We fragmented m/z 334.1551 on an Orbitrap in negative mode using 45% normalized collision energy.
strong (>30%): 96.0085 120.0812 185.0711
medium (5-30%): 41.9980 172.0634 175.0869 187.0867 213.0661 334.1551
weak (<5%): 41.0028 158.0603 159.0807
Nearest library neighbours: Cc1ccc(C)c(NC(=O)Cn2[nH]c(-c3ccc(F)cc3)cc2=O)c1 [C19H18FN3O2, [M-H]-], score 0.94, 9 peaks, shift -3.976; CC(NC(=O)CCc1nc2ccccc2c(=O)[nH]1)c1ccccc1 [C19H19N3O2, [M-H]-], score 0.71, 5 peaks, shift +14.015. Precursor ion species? [M-H]-. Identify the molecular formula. C20H21N3O2. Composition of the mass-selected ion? C20H20N3O2-. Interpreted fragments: 213.0661 C12H9N2O2-, 187.0867 C11H11N2O-, 185.0711 C11H9N2O-, 175.0869 C10H11N2O-, 120.0812 C8H10N-. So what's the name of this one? N-(3,4-DIMETHYLPHENYL)-2-[3-(4-METHYLPHENYL)-5-OXO-2,5-DIHYDRO-1H-PYRAZOL-1-YL]ACETAMIDE. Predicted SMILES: Cc1ccc(-c2cc(=O)n(CC(=O)Nc3ccc(C)c(C)c3)[nH]2)cc1.
